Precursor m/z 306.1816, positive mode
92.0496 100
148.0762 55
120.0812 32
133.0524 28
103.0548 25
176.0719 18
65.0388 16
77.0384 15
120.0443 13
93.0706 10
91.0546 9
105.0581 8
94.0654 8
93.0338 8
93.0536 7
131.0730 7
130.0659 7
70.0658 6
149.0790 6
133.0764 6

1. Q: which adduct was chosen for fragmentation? [M+H]+
2. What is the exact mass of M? 305.1739
3. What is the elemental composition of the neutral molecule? C16H23N3O3
4. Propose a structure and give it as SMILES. CCC(=O)Nc1cccc(C(=O)NCC2CN(C)CCO2)c1
5. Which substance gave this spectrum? N-[(4-methylmorpholin-2-yl)methyl]-3-propanamidobenzamide
6. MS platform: Bruker timsTOF Pro 2
7. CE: 60 eV
8. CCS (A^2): 177.4
